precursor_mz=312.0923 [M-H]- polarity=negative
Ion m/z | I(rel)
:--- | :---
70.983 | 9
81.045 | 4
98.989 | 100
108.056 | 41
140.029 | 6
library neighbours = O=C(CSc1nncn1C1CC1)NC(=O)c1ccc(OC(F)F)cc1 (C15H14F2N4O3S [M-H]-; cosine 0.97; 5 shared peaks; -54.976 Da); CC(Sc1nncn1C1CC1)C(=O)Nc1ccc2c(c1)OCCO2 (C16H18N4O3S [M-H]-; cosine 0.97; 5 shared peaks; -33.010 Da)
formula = C15H15N5OS
groups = amide; nitrile; thioether; benzene ring
smiles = c1(C#N)ccccc1NC(=O)CCSc1nncn1C1CC1
instrument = Bruker timsTOF Pro 2
collision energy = 60 eV
ccs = 170.1
